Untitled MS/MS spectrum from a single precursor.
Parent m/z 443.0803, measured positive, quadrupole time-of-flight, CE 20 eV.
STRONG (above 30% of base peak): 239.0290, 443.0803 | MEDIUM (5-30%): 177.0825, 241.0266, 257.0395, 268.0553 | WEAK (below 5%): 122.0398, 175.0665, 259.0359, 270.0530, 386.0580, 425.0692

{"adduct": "[M+H]+", "neutral_mass": "442.0723", "precursor_ion": "C18H15F4N4O3S+", "fragments": "268.0553 C11H11FN3O2S+; 177.0825 C10H10FN2+", "formula": "C18H14F4N4O3S", "rdbe": "12", "groups": "amide, sulfonamide, benzene ring, pyrazole, aryl fluoride", "smiles": "Cc1c(S(=O)(=O)NCC(=O)Nc2ccc(F)c(F)c2F)cnn1-c1ccc(F)cc1"}
